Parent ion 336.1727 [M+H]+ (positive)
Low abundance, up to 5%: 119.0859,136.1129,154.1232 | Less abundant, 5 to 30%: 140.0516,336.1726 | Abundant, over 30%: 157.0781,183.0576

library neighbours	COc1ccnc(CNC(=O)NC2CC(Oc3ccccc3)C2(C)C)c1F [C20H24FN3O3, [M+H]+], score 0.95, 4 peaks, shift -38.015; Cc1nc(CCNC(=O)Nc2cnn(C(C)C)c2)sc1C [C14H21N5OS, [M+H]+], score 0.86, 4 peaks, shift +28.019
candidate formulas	C8H24F2N7O3P (+2.4 ppm), C17H22FN3O3 (+2.7 ppm), C22H22FNO (-9.3 ppm); 37 CHNOPSFCl formulas within 10 ppm
formula	C17H22FN3O3
groups	methoxy; urea; pyridine; aryl fluoride
smiles	n1ccc(OC)c(F)c1CNC(=O)NCC12CC1COC21CCC1
instrument	Bruker timsTOF Pro 2
collision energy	20 eV
ccs	182.0
